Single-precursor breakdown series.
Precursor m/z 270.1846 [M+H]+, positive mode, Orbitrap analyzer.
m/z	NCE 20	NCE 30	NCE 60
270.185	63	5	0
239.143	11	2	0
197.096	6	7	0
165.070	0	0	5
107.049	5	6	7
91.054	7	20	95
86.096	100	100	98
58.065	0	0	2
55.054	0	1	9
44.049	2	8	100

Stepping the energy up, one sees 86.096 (C5H12N+) lose its lead to 44.049 (C2H6N+).
Q: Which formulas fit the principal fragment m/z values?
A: 239.143 C17H19O+; 91.054 C7H7+; 86.096 C5H12N+; 44.049 C2H6N+
Q: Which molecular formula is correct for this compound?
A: C18H23NO
Q: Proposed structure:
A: CNCCCCOc1ccccc1Cc1ccccc1
Q: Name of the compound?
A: Bifemelane
